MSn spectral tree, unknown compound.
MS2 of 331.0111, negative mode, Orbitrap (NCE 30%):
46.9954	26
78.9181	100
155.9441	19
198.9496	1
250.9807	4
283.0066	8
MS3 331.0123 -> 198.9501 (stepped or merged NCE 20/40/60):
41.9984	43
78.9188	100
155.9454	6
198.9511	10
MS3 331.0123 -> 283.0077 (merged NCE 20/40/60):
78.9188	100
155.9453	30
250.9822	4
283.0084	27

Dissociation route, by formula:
C12H16BrN2O2S- -(C6H12OS)-> C6H4BrN2O-
C12H16BrN2O2S- -(CH4S)-> C11H12BrN2O2-
- In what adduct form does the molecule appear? [M-H]-
- Which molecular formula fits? C12H17BrN2O2S
- Structure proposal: COC(CCSC)CNC(=O)c1cncc(Br)c1
